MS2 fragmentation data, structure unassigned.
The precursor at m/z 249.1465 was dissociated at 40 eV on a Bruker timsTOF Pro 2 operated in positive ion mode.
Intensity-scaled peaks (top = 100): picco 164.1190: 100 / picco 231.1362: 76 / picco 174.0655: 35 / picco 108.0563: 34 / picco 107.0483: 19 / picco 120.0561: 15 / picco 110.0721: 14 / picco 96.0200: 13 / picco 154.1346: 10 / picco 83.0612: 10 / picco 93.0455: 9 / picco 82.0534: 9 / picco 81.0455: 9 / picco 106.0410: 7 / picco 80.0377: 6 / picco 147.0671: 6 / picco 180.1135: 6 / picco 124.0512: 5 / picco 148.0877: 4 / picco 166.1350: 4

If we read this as [M+H]+, the neutral should be 249.1465 - 1.0073 = 248.1392 Da.
11 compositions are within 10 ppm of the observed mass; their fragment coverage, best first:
C11H16N6O +2.7 ppm, 100%
C13H19F3O +1.7 ppm, 76%
C8H17FN6O2 -1.9 ppm, 67%
C15H20O3 -8.1 ppm, 59%
C10H20N2O5 +8.1 ppm, 42%
Anyone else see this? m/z 83.0612 fits C4H7N2+ from C11H16N6O but nothing from C13H19F3O.
Fragment-based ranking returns C11H16N6O; error = +2.7 ppm, RDBE = 7.
Observed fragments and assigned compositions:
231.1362 C11H15N6+, loss of water (H2O)
164.1190 C9H14N3+, loss of C2H3N3O
154.1346 C8H16N3+, loss of C3HN3O
108.0563 C5H6N3+, loss of C6H11N3O
96.0200 C3H2N3O+, loss of C8H15N3
Hit: N-[3-(2,2-dimethylpropyl)-1H-pyrazol-5-yl]-1H-1,2,3-triazole-4-carboxamide, C11H16N6O, CC(C)(C)Cc1cc(NC(=O)c2c[nH]nn2)[nH]n1
